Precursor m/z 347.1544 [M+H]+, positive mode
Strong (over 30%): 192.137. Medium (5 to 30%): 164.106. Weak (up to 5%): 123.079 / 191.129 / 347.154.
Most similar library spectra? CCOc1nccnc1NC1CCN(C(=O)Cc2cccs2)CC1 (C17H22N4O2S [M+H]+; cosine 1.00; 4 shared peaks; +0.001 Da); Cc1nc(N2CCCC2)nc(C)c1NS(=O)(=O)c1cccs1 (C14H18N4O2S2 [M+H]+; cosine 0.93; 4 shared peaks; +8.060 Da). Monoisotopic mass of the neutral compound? 346.1463. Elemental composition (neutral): C17H22N4O2S. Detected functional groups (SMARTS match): sulfonamide; benzene ring; pyrrolidine; pyrimidine. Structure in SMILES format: Cc1nc(N2CCCC2)nc(C)c1NS(=O)(=O)c1ccc(C)cc1. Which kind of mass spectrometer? Orbitrap ID-X. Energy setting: NCE 45.
